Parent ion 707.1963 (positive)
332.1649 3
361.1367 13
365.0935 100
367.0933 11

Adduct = [2M+Na]+
Formula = C18H18N2O3S
Instrument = Bruker timsTOF Pro 2
Collision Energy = 40 eV
Ccs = 257.1
